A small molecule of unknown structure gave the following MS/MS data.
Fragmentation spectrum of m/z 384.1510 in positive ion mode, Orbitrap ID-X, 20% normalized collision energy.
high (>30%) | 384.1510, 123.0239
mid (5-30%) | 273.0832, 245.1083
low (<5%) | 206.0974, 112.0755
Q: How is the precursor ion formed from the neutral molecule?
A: [M+H]+
Q: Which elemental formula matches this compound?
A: C21H19F2N3O2
Q: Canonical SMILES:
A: C1CC(c2nnc(Cc3ccc(F)cc3)o2)CN(C(=O)c2ccc(F)cc2)C1
